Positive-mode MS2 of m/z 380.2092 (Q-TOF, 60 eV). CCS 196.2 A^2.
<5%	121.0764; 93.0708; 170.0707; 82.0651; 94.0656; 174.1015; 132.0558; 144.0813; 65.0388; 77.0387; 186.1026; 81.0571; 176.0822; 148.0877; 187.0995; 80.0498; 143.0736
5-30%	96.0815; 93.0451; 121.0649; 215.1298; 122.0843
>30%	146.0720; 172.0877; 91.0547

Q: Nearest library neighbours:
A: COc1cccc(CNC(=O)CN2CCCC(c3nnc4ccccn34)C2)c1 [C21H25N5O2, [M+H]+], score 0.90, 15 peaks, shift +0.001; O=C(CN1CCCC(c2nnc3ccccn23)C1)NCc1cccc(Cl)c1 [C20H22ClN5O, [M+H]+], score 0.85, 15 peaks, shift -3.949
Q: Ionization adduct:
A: [M+H]+
Q: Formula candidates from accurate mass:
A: C20H30ClN3O2 (-1.9 ppm), C13H27ClFN9O (+2.1 ppm), C21H25N5O2 (+2.9 ppm), C15H30FN5O3S (-9.0 ppm); 42 CHNOPSFCl formulas within 10 ppm
Q: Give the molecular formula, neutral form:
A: C21H25N5O2
Q: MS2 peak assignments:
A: 172.0877 C10H10N3+, 146.0720 C8H8N3+, 91.0547 C7H7+
Q: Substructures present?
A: amide; methoxy; tertiary amine; benzene ring; pyridine; piperidine
Q: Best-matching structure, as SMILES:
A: COc1ccccc1CNC(=O)CN1CCCC(c2nnc3ccccn23)C1
